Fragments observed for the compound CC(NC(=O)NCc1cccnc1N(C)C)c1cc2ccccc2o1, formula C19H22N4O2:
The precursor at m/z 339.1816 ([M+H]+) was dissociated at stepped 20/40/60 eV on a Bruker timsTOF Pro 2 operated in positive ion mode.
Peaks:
135.092	100
123.092	53
178.098	44
92.050	43
145.065	25
339.182	13
117.069	9
115.055	7
91.055	4
108.068	4
121.077	3
65.039	3
